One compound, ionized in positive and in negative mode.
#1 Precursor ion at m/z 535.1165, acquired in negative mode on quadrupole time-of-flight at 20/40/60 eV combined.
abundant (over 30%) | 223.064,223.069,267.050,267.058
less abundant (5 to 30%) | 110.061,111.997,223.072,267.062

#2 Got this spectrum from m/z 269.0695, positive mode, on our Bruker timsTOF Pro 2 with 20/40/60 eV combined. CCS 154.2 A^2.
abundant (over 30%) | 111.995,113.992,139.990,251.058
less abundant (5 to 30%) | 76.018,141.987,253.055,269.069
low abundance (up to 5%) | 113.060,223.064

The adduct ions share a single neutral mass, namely 268.0619 from 535.1165 as [2M-H]-, 268.0622 from 269.0695 as [M+H]+.
formula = C12H13ClN2O3
fragments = from the [2M-H]- precursor, 223.064 C11H12ClN2O-, 111.997 C5H3ClN-, 110.061 C6H8NO-
name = 1-(5-chloropyridine-2-carbonyl)piperidine-3-carboxylic acid
smiles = c1nc(C(=O)N2CCCC(C(=O)O)C2)ccc1Cl
